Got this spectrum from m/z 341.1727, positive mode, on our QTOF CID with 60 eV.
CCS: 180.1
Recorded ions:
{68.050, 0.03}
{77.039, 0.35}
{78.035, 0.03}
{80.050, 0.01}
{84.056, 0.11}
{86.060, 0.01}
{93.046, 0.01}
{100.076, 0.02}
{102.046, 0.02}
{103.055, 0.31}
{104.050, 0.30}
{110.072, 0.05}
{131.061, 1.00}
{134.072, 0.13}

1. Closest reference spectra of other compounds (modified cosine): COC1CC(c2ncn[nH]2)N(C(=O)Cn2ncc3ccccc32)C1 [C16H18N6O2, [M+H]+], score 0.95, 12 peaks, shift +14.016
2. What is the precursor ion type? [M+H]+
3. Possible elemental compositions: C19H23F3O2 (+1.2 ppm), C17H20N6O2 (+1.9 ppm), C11H22F2N6O4 (-4.8 ppm); 50 CHNOPSFCl formulas within 10 ppm
4. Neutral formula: C17H20N6O2
5. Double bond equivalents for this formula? 11
6. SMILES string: n1c(C)n[nH]c1C1CC(OC)CN1C(=O)Cn1ncc2ccccc21
7. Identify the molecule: 2-(1H-indazol-1-yl)-1-[(2S,4R)-4-methoxy-2-(3-methyl-1H-1,2,4-triazol-5-yl)pyrrolidin-1-yl]ethan-1-one
